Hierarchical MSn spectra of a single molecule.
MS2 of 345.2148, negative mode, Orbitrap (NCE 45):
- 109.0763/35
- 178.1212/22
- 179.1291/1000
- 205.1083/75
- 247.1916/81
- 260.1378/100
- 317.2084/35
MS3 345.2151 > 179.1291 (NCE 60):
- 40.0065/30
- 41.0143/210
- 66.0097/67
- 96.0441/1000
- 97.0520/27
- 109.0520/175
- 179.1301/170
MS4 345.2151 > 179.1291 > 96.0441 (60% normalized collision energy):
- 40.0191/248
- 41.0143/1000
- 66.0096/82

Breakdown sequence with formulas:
C16H25N8O- -(C7H10N4O)-> C9H15N4- -(C6H11)-> C3H4N4-
1. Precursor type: [M-H]-
2. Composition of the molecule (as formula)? C16H26N8O
3. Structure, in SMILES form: O=C(Nc1n[nH]c(CCC2CCCC2)n1)C(C(C)CC)n1cnnn1
